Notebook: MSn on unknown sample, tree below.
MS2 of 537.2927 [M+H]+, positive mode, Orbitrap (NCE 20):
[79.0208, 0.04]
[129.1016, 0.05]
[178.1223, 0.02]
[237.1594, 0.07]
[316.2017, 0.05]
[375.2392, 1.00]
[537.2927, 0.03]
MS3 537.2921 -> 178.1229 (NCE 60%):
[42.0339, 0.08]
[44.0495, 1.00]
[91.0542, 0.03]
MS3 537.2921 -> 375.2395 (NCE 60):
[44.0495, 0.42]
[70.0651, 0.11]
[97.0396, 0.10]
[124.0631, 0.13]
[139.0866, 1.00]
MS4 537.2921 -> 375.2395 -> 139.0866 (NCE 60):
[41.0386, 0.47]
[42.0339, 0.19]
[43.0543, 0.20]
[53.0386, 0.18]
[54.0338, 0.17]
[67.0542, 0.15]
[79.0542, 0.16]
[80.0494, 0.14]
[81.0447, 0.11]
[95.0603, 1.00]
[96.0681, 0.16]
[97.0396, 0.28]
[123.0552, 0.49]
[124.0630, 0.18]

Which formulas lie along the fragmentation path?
C26H41N4O8+ -(C15H25N3O7)-> C11H16NO+
C26H41N4O8+ -(C6H10O5)-> C20H31N4O3+ -(C13H20N2O2)-> C7H11N2O+
Formula	C26H40N4O8
Smiles	Cc1cc(OCCCNCCC(N)=O)ccc1Cc1c(OC2OC(CO)C(O)C(O)C2O)n[nH]c1C(C)C
